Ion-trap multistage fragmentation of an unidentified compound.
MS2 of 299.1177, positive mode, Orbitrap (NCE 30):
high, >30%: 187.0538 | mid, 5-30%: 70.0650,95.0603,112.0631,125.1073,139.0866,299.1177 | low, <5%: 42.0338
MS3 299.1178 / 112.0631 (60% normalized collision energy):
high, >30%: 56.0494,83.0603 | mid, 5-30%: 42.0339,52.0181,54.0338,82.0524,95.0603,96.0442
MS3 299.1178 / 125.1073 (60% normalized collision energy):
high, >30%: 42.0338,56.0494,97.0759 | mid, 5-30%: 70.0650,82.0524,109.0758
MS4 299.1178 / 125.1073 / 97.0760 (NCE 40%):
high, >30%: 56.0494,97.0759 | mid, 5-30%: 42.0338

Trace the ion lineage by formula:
C12H19N4O3S+, minus C7H11N2O2S gives C5H8N2O+
C12H19N4O3S+, minus C5H6N2O3S gives C7H13N2+, minus C2H4 gives C5H9N2+
1. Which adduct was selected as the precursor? [M+H]+
2. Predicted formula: C12H18N4O3S
3. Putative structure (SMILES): CCn1nc(C)c(S(=O)(=O)NCCc2cnoc2)c1C
